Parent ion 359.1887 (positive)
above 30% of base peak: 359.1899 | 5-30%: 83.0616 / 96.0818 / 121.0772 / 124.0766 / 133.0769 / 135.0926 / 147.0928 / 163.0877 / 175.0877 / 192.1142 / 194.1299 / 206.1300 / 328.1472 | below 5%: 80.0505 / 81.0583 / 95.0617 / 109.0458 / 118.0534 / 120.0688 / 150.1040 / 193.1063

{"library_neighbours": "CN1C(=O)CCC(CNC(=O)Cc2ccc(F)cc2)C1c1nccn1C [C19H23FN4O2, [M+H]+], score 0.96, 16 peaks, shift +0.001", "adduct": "[M+H]+", "candidate_formulas": "C19H23FN4O2 (+2.6 ppm), C12H31N4O4PS (+3.0 ppm), C19H31FOS2 (+3.9 ppm), C20H32Cl2O (-4.5 ppm), C16H24F6N2 (-8.2 ppm); 59 CHNOPSFCl formulas within 10 ppm", "formula": "C19H23FN4O2", "fragments": "328.1472 C18H19FN3O2+; 96.0818 C6H10N+; 83.0616 C4H7N2+", "smiles": "Fc1cccc(CC(=O)NCC2CCC(=O)N(C)C2c2nccn2C)c1", "instrument": "Bruker timsTOF Pro 2", "collision_energy": "20/40/60 eV combined", "ccs": "182.3"}
